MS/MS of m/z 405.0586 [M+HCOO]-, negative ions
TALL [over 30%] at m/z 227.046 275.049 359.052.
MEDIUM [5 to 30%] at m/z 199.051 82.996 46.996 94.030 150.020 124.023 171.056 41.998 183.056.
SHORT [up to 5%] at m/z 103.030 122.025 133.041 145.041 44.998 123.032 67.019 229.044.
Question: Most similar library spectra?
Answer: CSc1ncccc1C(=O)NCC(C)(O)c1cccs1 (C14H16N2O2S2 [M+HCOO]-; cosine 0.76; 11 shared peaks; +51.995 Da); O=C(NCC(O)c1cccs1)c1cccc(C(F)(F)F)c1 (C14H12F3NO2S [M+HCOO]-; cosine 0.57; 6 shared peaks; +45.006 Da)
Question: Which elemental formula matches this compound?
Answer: C17H16N2O3S2
Question: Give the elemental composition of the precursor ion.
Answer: C18H17N2O5S2-
Question: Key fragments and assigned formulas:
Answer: 359.052 C17H15N2O3S2-; 275.049 C13H11N2O3S-; 227.046 C12H7N2O3-; 199.051 C11H7N2O2-; 82.996 C4H3S-
Question: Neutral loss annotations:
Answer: CH2O2 (formic acid from the adduct) to 359.052
Question: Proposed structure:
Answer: CSc1ncccc1C(=O)NCC(O)(c1ccoc1)c1cccs1
Question: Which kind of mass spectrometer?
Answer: Orbitrap ID-X, MSn scans merged into one pseudo-MS2
Question: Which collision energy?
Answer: NCE 15/20/40/60 merged
